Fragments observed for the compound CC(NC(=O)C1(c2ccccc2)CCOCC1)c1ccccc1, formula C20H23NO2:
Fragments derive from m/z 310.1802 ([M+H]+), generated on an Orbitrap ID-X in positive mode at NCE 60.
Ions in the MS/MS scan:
productMz:79.0539; int:0.06; ion:C6H7+ | productMz:91.0539; int:0.20; ion:C7H7+ | productMz:103.0539; int:0.08; ion:C8H7+ | productMz:105.0695; int:1.00; ion:C8H9+ | productMz:117.0696; int:0.09; ion:C9H9+ | productMz:128.0618; int:0.03; ion:C10H8+ | productMz:131.0853; int:0.17; ion:C10H11+ | productMz:143.0853; int:0.08; ion:C11H11+ | productMz:161.0959; int:0.05; ion:C11H13O+
